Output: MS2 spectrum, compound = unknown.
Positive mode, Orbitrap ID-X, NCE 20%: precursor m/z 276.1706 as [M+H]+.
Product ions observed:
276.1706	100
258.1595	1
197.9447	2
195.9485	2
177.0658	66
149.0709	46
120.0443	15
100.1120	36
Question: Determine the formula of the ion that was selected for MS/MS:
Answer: C15H22N3O2+
Question: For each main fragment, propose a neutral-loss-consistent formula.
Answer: 177.0658 C9H9N2O2+; 149.0709 C8H9N2O+; 120.0443 C7H6NO+; 100.1120 C6H14N+
Question: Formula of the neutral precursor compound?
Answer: C15H21N3O2
Question: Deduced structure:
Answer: Cc1ncccc1C(=O)NCC(=O)NC1CCCCC1
